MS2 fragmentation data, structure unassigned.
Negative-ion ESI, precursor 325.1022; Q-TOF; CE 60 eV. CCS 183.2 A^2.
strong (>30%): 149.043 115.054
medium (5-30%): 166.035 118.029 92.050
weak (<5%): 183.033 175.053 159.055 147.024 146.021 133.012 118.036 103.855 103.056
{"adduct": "[M-H]-", "neutral_mass": "326.1089", "fragments": "149.043 C9H9S-; 118.029 C7H4NO-; 115.054 C9H7-; 103.056 C8H7-; 92.050 C6H6N-", "formula": "C18H18N2O2S", "smiles": "CNC(=O)c1cccc(NC(=O)C2SCCc3ccccc32)c1"}
